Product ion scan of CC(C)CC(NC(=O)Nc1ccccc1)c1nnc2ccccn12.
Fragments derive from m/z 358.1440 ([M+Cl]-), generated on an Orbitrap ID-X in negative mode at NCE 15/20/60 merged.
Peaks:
strong (>30%): 358.144
medium (5-30%): 92.050 172.038 173.038 229.109 322.167
weak (<5%): 118.040
